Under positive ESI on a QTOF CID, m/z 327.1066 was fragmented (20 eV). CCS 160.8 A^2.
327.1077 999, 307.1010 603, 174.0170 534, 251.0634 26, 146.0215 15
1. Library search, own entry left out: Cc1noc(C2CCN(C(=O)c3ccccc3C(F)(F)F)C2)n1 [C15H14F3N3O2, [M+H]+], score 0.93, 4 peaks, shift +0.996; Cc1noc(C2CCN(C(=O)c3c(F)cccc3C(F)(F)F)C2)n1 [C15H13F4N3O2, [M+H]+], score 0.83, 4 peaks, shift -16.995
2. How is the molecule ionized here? [M+H]+
3. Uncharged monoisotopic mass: 326.0991
4. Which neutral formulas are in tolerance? C14H13F3N4O2 (+0.8 ppm), C12H18F3N2O3P (-4.3 ppm), C16H16F2O5 (+8.4 ppm); 70 CHNOPSFCl formulas within 10 ppm
5. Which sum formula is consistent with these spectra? C14H13F3N4O2
6. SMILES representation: Cc1noc(C2CCN(C(=O)c3cccnc3C(F)(F)F)C2)n1
